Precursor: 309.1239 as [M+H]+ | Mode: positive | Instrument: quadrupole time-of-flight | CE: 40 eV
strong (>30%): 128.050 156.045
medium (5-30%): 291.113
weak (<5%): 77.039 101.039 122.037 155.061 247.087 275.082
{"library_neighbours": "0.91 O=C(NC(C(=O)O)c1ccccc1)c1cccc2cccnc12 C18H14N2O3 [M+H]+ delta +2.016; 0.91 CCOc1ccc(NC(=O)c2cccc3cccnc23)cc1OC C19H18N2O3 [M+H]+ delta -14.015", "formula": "C18H16N2O3", "fragments": "291.113 C18H15N2O2+; 156.045 C10H6NO+; 155.061 C10H7N2+; 128.050 C9H6N+; 122.037 C7H6O2+", "smiles": "COc1ccc(NC(=O)c2cccc3cccnc23)cc1OC"}
